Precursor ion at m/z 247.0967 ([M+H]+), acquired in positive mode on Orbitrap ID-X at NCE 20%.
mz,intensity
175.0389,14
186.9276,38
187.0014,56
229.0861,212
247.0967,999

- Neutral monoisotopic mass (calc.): 246.0892
- Formulas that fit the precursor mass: C6H16ClFN4O3 (-0.3 ppm), C14H14O4 (+0.9 ppm), C12H16F2OS (+1.8 ppm), C9H17F3O2S (-2.9 ppm); 9 CHNOPSFCl formulas within 5 ppm
- Formula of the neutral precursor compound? C14H14O4
- Fragment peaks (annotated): 229.0861 C14H13O3+
- Characteristic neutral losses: H2O (water) to 229.0861
- Which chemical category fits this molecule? Coumarins and derivatives / Pyranocoumarins
- Substructure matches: alcohol; benzene ring
- Propose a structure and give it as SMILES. CC1(C)Oc2cc3oc(=O)ccc3cc2CC1O
- Molecule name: Decursinol, (-)-
